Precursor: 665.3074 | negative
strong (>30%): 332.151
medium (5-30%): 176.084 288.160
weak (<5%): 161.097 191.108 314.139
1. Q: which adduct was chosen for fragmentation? [2M-H]-
2. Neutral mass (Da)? 333.1576
3. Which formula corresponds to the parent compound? C18H23NO5
4. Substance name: 2-({[4-(4-methoxyphenyl)oxan-4-yl]methyl}carbamoyl)cyclopropane-1-carboxylic acid
5. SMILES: COc1ccc(C2(CNC(=O)C3CC3C(=O)O)CCOCC2)cc1
6. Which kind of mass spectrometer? Bruker timsTOF Pro 2
7. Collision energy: 20/40/60 eV combined
8. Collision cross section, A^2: 248.3
